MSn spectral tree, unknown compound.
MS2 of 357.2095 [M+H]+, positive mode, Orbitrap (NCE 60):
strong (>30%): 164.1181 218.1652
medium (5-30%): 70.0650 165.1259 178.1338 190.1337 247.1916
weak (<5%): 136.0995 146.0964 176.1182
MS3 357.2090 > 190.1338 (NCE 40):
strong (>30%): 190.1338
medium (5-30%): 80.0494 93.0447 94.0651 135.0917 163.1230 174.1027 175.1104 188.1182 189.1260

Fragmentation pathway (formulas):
C17H27F2N4O2+ -(C6H11F2NO2)-> C11H16N3+
formula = C17H26F2N4O2
smiles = Cc1cc(N2CCC(N(C)C(=O)COC(F)F)CC2)nc(C(C)C)n1
